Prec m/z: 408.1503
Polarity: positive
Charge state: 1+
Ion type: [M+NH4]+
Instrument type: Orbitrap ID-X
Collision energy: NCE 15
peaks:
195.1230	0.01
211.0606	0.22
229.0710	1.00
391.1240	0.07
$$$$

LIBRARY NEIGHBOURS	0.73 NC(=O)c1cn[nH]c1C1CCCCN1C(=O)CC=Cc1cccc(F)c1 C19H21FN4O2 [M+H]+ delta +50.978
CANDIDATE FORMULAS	C18H25ClFO4P (+0.4 ppm), C16H22O11 (+0.7 ppm), C13H26Cl2FN4O2P (+2.6 ppm), C13H20ClFN8OS (+2.9 ppm), C21H18N4O2S (+3.7 ppm); 74 CHNOPSFCl formulas within 5 ppm
FORMULA	C16H22O11
PRECURSOR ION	C16H26NO11+
GROUPS	carboxylic acid, lactone, alcohol, glycoside
SMILES	CC1OC(=O)CC2C(C(=O)O)=COC(OC3OC(CO)C(O)C(O)C3O)C12
MAIN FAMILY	Oleaceae
